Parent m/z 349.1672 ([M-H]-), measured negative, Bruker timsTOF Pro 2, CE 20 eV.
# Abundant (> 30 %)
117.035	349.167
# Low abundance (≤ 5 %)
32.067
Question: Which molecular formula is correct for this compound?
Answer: C20H22N4O2
Question: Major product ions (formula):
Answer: 117.035 C8H5O-
Question: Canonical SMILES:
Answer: Cc1cc(N2CCC(NC(=O)c3cc4ccccc4o3)CC2)nc(C)n1
